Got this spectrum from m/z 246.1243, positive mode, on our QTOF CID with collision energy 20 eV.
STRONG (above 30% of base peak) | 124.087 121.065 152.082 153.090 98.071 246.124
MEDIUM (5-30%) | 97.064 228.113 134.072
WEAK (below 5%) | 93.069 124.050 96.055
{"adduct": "[M+H]+", "candidate_formulas": "C5H17ClFN7O (+1.3 ppm), C13H15N3O2 (+2.4 ppm), C11H20NO3P (-4.3 ppm), C12H20ClNO2 (-5.0 ppm); 10 CHNOPSFCl formulas within 10 ppm", "formula": "C13H15N3O2", "fragments": "152.082 C7H10N3O+, 124.087 C6H10N3+, 121.065 C8H9O+", "smiles": "CC(Oc1ccccc1)C(=O)Nc1ccn(C)n1", "name": "N-(1-methyl-1H-pyrazol-3-yl)-2-phenoxypropanamide"}
